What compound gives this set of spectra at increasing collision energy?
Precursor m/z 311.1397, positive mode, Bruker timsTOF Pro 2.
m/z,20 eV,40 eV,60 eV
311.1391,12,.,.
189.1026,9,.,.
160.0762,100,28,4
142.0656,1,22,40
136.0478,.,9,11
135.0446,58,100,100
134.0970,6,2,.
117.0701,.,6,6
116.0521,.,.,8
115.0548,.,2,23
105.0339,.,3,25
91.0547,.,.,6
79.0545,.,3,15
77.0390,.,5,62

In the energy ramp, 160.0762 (C10H10NO+) starts as the base peak and 135.0446 (C8H7O2+) ends as it.
ADDUCT	[M+H]+
FRAGMENTS	160.0762 C10H10NO+; 142.0656 C10H8N+; 135.0446 C8H7O2+; 115.0548 C9H7+; 105.0339 C7H5O+; 79.0545 C6H7+; 77.0390 C6H5+
FORMULA	C18H18N2O3
SMILES	O=C(NCc1ccc2c(c1)OCO2)N1CCc2ccccc2C1
